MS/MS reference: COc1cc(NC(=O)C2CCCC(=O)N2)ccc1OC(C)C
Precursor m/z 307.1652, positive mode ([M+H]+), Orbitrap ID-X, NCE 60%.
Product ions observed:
{"data": [[55.018, 100, "C3H3O+"], [55.054, 9, "C4H7+"], [70.065, 37, "C4H8N+"], [80.049, 5, "C5H6N+"], [98.060, 82, "C5H8NO+"], [108.044, 23, "C6H6NO+"], [125.047, 4, "C6H7NO2+"], [140.070, 18, "C7H10NO2+"]]}
